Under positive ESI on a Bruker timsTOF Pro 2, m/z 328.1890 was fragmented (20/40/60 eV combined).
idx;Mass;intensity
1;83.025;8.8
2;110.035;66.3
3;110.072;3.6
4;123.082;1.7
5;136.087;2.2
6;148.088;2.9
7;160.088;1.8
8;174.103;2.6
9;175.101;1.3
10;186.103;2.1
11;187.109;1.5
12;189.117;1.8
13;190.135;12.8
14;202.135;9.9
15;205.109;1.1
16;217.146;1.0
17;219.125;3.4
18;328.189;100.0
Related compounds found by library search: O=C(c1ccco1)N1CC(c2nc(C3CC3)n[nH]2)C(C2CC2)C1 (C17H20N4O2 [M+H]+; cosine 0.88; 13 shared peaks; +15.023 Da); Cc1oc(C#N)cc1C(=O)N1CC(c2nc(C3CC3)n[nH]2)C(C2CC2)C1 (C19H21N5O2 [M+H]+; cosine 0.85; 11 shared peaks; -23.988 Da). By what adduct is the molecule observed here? [M+H]+. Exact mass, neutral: 327.1808. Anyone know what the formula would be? C16H21N7O. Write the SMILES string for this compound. C1C(c2nc(C3CC3)n[nH]2)C(C2CC2)CN1C(=O)c1cnn(C)n1.
